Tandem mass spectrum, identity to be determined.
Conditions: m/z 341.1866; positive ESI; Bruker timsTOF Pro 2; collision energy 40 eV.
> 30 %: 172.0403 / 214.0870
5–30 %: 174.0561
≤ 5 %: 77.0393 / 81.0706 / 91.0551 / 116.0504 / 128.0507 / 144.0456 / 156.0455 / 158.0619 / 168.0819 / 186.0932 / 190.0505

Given [M+H]+, one obtains M = 341.1866 - 1.0073 = 340.1793 Da.
41 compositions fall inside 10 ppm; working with C20H24N2O3 (+1.9 ppm; RDBE 10).
Annotated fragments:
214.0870 C13H12NO2+, loss of C7H13NO
186.0932 C12H12NO+, loss of C8H13NO2
174.0561 C10H8NO2+, loss of C10H17NO
172.0403 C10H6NO2+, loss of C10H19NO
116.0504 C8H6N+, loss of C12H19NO3
The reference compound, CCCOc1nc2ccccc2cc1C(=O)N1CCC12CCOCC2, has the formula C20H24N2O3.
